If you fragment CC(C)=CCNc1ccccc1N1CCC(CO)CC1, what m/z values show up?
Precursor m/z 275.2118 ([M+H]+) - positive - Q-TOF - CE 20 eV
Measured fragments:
147.0923, 7 (C9H11N2+)
205.1343, 9 (C12H17N2O+)
206.1421, 100 (C12H18N2O+)
207.1496, 76 (C12H19N2O+)
275.2127, 11 (C17H27N2O+)
CCS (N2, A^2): 165.3
